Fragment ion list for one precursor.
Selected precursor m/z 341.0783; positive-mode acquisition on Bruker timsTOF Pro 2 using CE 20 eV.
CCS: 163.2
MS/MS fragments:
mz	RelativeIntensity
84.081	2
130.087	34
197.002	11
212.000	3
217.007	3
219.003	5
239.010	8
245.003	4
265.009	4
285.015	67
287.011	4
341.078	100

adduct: [M+H]+
formula: C12H15F3N2O4S
smiles: CCC(C)N(CC(=O)O)S(=O)(=O)c1cccnc1C(F)(F)F
